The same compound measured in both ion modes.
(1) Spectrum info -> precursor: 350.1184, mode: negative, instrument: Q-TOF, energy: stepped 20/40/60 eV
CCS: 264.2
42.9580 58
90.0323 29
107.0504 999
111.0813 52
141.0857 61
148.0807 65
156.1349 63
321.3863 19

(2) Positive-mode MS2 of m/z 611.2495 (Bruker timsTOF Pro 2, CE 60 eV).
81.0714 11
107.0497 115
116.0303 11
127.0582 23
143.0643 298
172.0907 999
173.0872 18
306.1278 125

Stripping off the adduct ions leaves 305.1202 from 350.1184 as [M+HCOO]-, 305.1211 from 611.2495 as [2M+H]+.
{"formula": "C15H19N3O2S", "fragments": "from the [M+HCOO]- precursor, 107.0504 C7H7O-", "smiles": "CC(C)(C)c1nnc(CNC(=O)Cc2cccc(O)c2)s1"}
